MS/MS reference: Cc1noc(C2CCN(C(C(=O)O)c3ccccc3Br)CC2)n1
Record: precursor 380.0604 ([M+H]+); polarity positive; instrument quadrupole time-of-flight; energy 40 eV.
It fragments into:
```text
82.0658 5 (C5H8N+)
84.0813 3 (C5H10N+)
112.0762 5 (C6H10NO+)
134.0366 100
168.1133 17 (C8H14N3O+)
168.9647 4 (C7H6Br+)
212.9550 2 (C8H6BrO2+)
334.0555 18 (C15H17BrN3O+)
```
Ion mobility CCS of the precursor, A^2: 175.1
